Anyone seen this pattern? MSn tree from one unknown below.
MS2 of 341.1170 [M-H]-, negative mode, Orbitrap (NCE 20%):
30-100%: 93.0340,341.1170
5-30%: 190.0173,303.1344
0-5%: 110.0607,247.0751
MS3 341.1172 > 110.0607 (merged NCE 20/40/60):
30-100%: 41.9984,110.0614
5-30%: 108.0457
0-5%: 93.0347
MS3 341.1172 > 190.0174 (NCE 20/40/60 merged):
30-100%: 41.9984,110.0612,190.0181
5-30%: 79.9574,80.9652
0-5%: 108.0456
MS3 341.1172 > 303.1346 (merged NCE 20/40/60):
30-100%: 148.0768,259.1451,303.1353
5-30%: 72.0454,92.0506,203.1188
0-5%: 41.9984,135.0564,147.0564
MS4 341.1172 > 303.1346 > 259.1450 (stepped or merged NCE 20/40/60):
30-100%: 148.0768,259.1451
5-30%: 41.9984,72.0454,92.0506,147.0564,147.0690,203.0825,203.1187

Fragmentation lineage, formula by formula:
C15H21N2O5S- -(C9H13NO4S)-> C6H8NO-
C15H21N2O5S- -(C9H13NO)-> C6H8NO4S-
1. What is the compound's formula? C15H22N2O5S
2. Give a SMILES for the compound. CN(CCOc1ccccc1)S(=O)(=O)N1CCC(C(=O)O)CC1
